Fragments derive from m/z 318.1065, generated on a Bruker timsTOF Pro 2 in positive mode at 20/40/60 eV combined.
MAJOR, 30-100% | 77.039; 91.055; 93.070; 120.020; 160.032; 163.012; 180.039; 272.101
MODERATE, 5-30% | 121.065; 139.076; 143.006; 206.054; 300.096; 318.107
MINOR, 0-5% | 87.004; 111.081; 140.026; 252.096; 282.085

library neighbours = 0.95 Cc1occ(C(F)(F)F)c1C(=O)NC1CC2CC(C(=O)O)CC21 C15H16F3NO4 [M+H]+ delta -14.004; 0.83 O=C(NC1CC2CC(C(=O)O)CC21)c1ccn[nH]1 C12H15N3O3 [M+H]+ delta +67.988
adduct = [M+H]+
formula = C13H14F3N3O3
fragments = 272.101 C12H13F3N3O+; 163.012 C5H2F3N2O+; 93.070 C7H9+
rdbe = 7
groups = carboxylic acid; amide; pyrazole; trifluoromethyl
smiles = O=C(NC1CC2CC(C(=O)O)CC21)c1[nH]ncc1C(F)(F)F
